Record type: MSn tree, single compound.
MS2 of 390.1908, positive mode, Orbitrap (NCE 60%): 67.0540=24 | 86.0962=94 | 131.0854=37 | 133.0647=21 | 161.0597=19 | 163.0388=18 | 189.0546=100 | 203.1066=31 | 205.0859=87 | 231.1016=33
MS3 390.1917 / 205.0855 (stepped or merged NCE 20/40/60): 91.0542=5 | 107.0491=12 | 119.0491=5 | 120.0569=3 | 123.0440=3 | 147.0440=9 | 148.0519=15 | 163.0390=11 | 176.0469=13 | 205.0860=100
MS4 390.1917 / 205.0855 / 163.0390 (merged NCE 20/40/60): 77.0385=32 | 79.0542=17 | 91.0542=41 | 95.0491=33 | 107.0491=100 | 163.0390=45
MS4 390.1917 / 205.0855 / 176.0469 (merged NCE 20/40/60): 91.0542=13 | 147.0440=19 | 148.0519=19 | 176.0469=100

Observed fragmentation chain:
C21H28NO6+, minus C9H15NO3 gives C12H13O3+, minus C3H6 gives C9H7O3+
C21H28NO6+, minus C9H15NO3 gives C12H13O3+, minus C2H5 gives C10H8O3+
Q: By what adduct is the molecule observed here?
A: [M+H]+
Q: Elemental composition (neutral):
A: C21H27NO6
Q: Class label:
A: Organic acids and derivatives / Carboxylic acids and derivatives
Q: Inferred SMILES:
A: CCCc1cc(=O)oc2cc(OC(C)C(=O)NC(CC(C)C)C(=O)O)ccc12
